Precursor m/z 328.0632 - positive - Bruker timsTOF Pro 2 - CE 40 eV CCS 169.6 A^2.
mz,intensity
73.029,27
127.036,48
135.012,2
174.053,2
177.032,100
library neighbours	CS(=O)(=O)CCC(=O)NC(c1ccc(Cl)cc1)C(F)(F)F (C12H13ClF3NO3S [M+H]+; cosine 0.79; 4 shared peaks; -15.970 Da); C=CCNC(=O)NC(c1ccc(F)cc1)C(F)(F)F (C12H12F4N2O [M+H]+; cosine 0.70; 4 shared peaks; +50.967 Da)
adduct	[M+H]+
neutral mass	327.0552
formula	C12H13F4NO3S
smiles	CS(=O)(=O)CCC(=O)NC(c1ccc(F)cc1)C(F)(F)F
name	3-methanesulfonyl-N-[2,2,2-trifluoro-1-(4-fluorophenyl)ethyl]propanamide
